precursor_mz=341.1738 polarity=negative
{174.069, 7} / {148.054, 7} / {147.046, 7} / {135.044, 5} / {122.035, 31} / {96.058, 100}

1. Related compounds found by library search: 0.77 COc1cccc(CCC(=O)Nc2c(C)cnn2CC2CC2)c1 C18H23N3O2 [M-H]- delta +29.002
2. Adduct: [M-H]-
3. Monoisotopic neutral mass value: 342.1804
4. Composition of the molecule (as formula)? C17H22N6O2
5. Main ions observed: 174.069 C9H8N3O-; 122.035 C5H4N3O-; 96.058 C4H6N3-
6. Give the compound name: (2R,3R)-N-[1-(2-cyanoethyl)-5-methyl-1H-pyrazol-3-yl]-2-(1-methyl-1H-pyrazol-5-yl)oxane-3-carboxamide
7. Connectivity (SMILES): Cc1cc(NC(=O)C2CCCOC2c2ccnn2C)nn1CCC#N
8. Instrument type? Bruker timsTOF Pro 2
9. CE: 60 eV
10. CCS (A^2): 190.7
